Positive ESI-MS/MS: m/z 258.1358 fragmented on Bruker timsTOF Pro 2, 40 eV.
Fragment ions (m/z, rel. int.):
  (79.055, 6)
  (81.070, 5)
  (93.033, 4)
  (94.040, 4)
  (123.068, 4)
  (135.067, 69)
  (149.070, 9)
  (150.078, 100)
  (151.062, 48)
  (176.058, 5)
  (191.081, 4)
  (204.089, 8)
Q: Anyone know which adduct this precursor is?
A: [M+H]+
Q: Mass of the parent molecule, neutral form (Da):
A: 257.1277
Q: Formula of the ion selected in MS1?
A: C13H16N5O+
Q: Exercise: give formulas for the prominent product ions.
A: 150.078 C6H8N5+; 149.070 C8H9N2O+; 135.067 C6H7N4+
Q: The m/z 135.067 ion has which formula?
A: C6H7N4+
Q: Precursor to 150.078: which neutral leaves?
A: C7H8O
Q: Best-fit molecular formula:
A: C13H15N5O
Q: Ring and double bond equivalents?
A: 9
Q: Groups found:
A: aniline nitrogen; pyrimidine
Q: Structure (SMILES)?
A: Cc1ncc(-c2noc(C3CC3C3CC3)n2)c(N)n1
